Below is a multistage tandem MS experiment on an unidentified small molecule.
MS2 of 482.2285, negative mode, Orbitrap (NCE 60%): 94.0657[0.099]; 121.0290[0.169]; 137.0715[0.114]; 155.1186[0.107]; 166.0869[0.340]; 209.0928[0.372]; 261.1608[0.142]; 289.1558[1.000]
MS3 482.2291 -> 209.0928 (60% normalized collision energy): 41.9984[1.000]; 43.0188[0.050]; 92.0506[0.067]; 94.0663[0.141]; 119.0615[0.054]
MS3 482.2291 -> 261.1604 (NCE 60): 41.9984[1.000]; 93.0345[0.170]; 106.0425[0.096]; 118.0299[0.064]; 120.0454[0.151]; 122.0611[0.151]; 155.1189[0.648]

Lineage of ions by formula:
C26H32N3O6- -(C16H19NO3)-> C10H13N2O3-
C26H32N3O6- -(C11H11NO4)-> C15H21N2O2-
- Give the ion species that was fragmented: [M-H]-
- Identify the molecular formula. C26H33N3O6
- Annotated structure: CCOC(=O)c1c(C)[nH]c(C(=O)N2CCC(C(C)C(=O)NCc3ccc4c(c3)OCO4)CC2)c1C
